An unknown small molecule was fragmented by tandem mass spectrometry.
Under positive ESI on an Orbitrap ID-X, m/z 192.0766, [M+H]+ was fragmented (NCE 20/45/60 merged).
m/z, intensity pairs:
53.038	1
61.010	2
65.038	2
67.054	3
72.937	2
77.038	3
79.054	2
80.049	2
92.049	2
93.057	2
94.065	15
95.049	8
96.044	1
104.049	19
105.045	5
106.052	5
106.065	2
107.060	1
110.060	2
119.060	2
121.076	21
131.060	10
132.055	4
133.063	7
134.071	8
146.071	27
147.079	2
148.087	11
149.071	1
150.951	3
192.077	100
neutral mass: 191.0695
precursor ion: C9H10N3O2+
formula: C9H9N3O2
smiles: Cc1cnc2nn(CC(=O)O)cc2c1
